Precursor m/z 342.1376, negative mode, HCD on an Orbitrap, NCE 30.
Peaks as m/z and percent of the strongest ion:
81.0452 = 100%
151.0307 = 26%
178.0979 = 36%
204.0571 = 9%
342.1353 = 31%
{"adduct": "[M-H]-", "neutral_mass": "343.1445", "candidate_formulas": "C17H18FN5O2 (+1.2 ppm), C13H23F2NO7 (+1.8 ppm), C14H22ClF4N3 (+3.0 ppm), C9H25N7O3S2 (-3.4 ppm), C15H23FN3O3P (-3.6 ppm); 22 CHNOPSFCl formulas within 5 ppm", "formula": "C17H18FN5O2", "groups": "amide, benzene ring, piperidine, pyrazole, aryl fluoride", "smiles": "Cn1cc(C(=O)NC2CCN(c3nc4c(F)cccc4o3)CC2)cn1"}
